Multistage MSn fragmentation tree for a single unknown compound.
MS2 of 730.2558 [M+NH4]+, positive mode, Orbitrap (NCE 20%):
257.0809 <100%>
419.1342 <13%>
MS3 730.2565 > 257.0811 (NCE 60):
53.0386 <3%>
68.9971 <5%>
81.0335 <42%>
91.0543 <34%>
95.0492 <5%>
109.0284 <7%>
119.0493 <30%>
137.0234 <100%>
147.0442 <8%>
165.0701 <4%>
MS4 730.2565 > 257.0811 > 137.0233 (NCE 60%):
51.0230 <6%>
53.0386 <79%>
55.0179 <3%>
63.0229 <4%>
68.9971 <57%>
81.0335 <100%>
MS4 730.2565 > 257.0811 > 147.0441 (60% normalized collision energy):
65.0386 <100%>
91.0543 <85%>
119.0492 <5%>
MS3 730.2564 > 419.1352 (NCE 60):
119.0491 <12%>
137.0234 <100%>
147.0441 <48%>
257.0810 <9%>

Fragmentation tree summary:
C32H44NO18+ -(C17H31NO14)-> C15H13O4+ -(C8H8O)-> C7H5O3+
C32H44NO18+ -(C17H31NO14)-> C15H13O4+ -(C6H6O2)-> C9H7O2+
C32H44NO18+ -(C11H21NO9)-> C21H23O9+
Formula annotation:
C32H40O18
Assign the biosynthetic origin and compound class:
Shikimates and Phenylpropanoids; Flavonoids
Output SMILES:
O1C(CO)C(O)C(O)C(O)C1Oc1ccc2c(c1)OC(c1ccc(OC3OC(CO)C(O)C(O)C3OC3OCC(O)(CO)C3O)cc1)CC2=O
Exam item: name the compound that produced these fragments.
Glucoquiritin apioside
